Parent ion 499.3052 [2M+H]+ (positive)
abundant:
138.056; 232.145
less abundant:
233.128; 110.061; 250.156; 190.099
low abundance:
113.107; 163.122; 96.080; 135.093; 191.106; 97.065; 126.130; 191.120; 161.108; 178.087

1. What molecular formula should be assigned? C13H19N3O2
2. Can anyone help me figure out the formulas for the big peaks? 250.156 C13H20N3O2+, 232.145 C13H18N3O+, 190.099 C10H12N3O+, 138.056 C7H8NO2+, 110.061 C6H8NO+
3. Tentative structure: Cc1cc(CCC(=O)N2CC3CCC3(N)C2)no1
4. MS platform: Bruker timsTOF Pro 2
5. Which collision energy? 60 eV
6. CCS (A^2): 214.3
